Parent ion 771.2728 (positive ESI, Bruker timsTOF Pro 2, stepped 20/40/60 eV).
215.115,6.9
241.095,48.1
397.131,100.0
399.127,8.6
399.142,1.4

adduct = [2M+Na]+
neutral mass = 374.1413
formula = C18H22N4O3S
fragments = 241.095 C12H14N2NaO2+; 215.115 C11H16N2NaO+
rdbe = 10
groups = amide, urea, benzene ring, thiazole
smiles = CN(C)C(=O)c1cccc(CCNC(=O)Nc2nc3c(s2)COCC3)c1
